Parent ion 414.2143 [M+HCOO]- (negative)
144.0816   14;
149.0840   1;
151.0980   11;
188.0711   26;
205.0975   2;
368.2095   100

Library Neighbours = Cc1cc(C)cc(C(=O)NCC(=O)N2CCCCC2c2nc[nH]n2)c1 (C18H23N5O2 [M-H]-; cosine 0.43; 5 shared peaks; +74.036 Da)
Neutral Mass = 369.2165
Formula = C20H27N5O2
Fragments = 368.2095 C20H26N5O2-; 188.0711 C11H10NO2-; 144.0816 C10H10N-
Neutral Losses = CH2O2 (formic acid from the adduct) to 368.2095
Rdbe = 10
Smiles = CCn1cnnc1C1CCN(C(=O)CNC(=O)c2cc(C)cc(C)c2)CC1
Instrument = Bruker timsTOF Pro 2
Collision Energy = 20/40/60 eV combined
Ccs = 197.7
